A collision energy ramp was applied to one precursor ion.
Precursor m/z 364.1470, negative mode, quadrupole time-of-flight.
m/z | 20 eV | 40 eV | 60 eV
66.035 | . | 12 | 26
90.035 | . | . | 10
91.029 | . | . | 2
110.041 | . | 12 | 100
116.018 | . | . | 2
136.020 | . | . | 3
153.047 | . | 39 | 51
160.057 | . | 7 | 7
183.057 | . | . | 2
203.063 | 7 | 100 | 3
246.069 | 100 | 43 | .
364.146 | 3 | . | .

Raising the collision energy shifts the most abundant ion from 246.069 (C12H9FN3O2-) to 110.041 (C6H5FN-).
How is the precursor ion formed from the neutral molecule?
[M-H]-
Fragment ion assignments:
246.069 C12H9FN3O2-; 203.063 C11H8FN2O-; 153.047 C7H6FN2O-; 110.041 C6H5FN-; 66.035 C4H4N-
Formula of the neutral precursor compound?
C21H20FN3O2
Annotation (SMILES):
CC(Cc1ccccc1)n1cccc1C(=O)Nc1ccc(F)c(C(N)=O)c1
